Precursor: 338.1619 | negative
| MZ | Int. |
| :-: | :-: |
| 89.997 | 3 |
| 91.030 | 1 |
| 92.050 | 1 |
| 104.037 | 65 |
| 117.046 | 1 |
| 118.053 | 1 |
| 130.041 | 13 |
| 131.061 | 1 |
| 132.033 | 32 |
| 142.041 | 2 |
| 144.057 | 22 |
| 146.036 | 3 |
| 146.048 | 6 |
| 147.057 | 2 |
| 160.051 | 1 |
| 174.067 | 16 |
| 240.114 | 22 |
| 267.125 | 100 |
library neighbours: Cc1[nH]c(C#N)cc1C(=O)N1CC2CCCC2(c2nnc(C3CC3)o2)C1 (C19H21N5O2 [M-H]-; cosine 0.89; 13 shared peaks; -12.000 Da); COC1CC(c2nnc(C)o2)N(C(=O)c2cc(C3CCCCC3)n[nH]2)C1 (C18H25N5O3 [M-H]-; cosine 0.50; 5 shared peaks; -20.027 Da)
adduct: [M-H]-
candidate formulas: C10H22F5N5O2 (-0.6 ppm), C18H21N5O2 (-1.0 ppm), C13H27FN3O4P (-9.3 ppm); 30 CHNOPSFCl formulas within 10 ppm
formula: C18H21N5O2
fragments: 267.125 C15H15N4O-; 240.114 C14H14N3O-; 104.037 C6H4N2-
smiles: CCc1nnc(C23CCCC2CN(C(=O)c2cc(C#N)[nH]c2C)C3)o1
instrument: Bruker timsTOF Pro 2
collision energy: 60 eV
ccs: 185.2
